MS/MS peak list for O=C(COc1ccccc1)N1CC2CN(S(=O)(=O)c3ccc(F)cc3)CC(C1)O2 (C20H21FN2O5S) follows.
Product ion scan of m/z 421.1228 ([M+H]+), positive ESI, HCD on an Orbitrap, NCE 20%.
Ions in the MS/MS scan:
[421.1224, 100]
[327.0808, 10]
[299.0859, 18]
[287.0860, 4]
[58.0648, 4]
